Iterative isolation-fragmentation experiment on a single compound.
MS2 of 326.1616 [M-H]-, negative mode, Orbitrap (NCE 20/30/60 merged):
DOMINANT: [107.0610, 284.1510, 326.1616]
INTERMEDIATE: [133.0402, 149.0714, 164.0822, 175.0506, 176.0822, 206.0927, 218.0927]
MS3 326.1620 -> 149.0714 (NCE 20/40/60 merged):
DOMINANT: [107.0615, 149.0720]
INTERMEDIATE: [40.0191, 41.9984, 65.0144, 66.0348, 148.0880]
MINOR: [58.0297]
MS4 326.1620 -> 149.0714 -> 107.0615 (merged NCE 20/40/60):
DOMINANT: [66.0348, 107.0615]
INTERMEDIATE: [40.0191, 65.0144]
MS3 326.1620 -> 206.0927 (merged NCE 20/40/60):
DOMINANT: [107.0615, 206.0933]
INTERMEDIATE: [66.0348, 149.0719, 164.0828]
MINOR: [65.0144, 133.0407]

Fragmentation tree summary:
C17H20N5O2- -(C9H11N3O)-> C8H9N2O- -(C2H2O)-> C6H7N2-
C17H20N5O2- -(C7H8N2)-> C10H12N3O2-
- What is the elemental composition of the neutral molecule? C17H21N5O2
- Predicted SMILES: CC(=O)Nc1cccc(NC(=O)CN2Cc3cn[nH]c3C(C)C2)c1
- Title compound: N-(3-acetamidophenyl)-2-{7-methyl-2H,4H,5H,6H,7H-pyrazolo[4,3-c]pyridin-5-yl}acetamide
